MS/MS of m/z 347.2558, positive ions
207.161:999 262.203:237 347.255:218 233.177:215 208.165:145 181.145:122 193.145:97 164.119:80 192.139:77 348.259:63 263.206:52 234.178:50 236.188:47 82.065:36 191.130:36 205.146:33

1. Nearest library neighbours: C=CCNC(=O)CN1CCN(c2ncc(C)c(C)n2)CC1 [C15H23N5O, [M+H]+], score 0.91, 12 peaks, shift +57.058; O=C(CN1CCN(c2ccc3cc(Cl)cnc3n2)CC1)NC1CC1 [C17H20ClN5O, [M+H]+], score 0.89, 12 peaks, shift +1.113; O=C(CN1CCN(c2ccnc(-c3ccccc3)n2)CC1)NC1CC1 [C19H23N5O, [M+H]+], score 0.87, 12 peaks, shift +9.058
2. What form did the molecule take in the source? [M+H]+
3. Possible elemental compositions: C20H33F3O (+0.5 ppm), C18H30N6O (+1.2 ppm), C13H30F4N6 (+5.0 ppm), C20H36F2S (-5.9 ppm), C20H39ClS (+7.0 ppm); 15 CHNOPSFCl formulas within 10 ppm
4. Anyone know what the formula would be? C18H30N6O
5. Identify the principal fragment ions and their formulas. 262.203 C14H24N5+, 236.188 C12H22N5+, 233.177 C13H21N4+, 207.161 C11H19N4+, 193.145 C10H17N4+, 181.145 C9H17N4+, 164.119 C9H14N3+, 82.065 C5H8N+
6. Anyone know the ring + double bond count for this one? 7
7. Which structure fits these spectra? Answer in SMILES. C=CCNC(=O)CN1CCN(c2cc(C(C)C)nc(N(C)C)n2)CC1
8. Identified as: 2-{4-[2-(dimethylamino)-6-(propan-2-yl)pyrimidin-4-yl]piperazin-1-yl}-N-(prop-2-en-1-yl)acetamide
9. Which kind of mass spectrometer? Bruker timsTOF Pro 2
10. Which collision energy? 40 eV
11. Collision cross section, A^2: 196.4
